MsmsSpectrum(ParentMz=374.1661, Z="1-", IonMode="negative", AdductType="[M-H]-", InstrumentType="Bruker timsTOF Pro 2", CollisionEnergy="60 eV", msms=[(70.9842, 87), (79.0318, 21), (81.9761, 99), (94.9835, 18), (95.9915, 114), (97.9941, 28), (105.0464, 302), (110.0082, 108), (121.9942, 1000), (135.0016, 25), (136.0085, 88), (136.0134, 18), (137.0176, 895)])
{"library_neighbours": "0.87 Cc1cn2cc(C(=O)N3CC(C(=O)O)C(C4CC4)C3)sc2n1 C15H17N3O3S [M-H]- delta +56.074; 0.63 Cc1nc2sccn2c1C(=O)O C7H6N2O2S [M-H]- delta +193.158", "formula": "C18H25N5O2S", "smiles": "Cc1cn2cc(C(=O)NC3CC4CCC(C3)N4CC(=O)N(C)C)sc2n1"}
